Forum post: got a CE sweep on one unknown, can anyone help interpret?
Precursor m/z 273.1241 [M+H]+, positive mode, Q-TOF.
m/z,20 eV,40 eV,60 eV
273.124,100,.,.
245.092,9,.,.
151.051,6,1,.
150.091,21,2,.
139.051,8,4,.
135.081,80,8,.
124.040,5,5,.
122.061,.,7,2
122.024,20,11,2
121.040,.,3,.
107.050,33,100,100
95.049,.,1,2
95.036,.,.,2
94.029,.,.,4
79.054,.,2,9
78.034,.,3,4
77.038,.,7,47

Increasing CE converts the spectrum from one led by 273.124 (C15H17N2O3+) to one led by 107.050 (C7H7O+).
Fragments	150.091 C9H12NO+, 135.081 C9H11O+, 122.024 C6H4NO2+, 107.050 C7H7O+, 77.038 C6H5+
Formula	C15H16N2O3
Name	N-[(4-ethoxyphenyl)methyl]-6-hydroxypyridine-3-carboxamide
Smiles	CCOc1ccc(CNC(=O)c2ccc(O)nc2)cc1
